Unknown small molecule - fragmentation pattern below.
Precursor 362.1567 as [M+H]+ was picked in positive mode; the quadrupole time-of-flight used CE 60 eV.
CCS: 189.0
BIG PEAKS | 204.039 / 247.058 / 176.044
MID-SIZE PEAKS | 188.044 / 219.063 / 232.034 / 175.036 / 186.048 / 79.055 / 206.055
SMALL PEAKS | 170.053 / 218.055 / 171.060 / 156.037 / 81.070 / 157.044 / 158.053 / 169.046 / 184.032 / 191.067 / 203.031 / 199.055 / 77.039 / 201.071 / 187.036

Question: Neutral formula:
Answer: C20H21F2NO3
Question: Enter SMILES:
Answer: COc1ccc(-c2ccc(C(=O)NCCC3(O)CCC3)c(F)c2)c(F)c1
